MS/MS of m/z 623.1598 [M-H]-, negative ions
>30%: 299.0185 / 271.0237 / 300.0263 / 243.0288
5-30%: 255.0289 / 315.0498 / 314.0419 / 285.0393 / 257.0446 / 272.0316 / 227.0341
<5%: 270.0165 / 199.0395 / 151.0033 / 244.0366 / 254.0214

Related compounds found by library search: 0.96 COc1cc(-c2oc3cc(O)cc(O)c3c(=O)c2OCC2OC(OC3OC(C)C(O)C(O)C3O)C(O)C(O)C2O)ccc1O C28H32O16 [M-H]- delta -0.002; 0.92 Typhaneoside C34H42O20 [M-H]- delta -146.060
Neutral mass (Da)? 624.1690
Formula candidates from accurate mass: C34H29N2O8P (+1.5 ppm), C28H32O16 (-3.1 ppm), C32H34ClF4O2PS (+4.6 ppm); 532 CHNOPSFCl formulas within 5 ppm
Molecular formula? C28H32O16
Compound: Narcissoside
What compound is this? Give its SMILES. COc1cc(-c2oc3cc(O)cc(O)c3c(=O)c2OC2OC(COC3OC(C)C(O)C(O)C3O)C(O)C(O)C2O)ccc1O
Instrument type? Orbitrap ID-X
Collision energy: NCE 60
